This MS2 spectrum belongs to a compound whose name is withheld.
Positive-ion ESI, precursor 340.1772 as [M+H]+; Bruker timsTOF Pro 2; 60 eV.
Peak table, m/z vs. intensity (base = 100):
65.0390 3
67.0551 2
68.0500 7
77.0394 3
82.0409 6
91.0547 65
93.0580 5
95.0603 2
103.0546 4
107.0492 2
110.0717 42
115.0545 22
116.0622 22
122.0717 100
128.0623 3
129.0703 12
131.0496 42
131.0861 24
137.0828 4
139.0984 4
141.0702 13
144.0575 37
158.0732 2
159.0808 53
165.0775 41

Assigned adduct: [M+H]+. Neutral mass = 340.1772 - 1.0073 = 339.1699 Da.
We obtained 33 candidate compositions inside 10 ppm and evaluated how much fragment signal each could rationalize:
C18H21N5O2 +1.2 ppm, 97%
C15H22FN5O3 -2.2 ppm, 97%
C16H26N3O3P -3.7 ppm, 89%
C15H25N5O2S -8.8 ppm, 97%
Equal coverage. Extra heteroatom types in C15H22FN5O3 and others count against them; C18H21N5O2 stands (+1.2 ppm, RDBE 11).
Annotated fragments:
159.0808 C11H11O+, loss of C7H11N5O
131.0496 C9H7O+, loss of C9H15N5O
122.0717 C6H8N3+, loss of C12H14N2O2
110.0717 C5H8N3+, loss of C13H14N2O2
91.0547 C7H7+, loss of C11H15N5O2
Explained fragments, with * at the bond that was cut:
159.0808 *C(C)c1oc2ccccc2c1C
131.0496 *c1oc2ccccc2c1C
122.0717 *Cc1nnc2n1CCC2
110.0717 *c1nnc2n1CCC2
Formula C18H21N5O2 - structure c12ccccc1oc(C(C)NC(=O)NCc1nnc3n1CCC3)c2C.
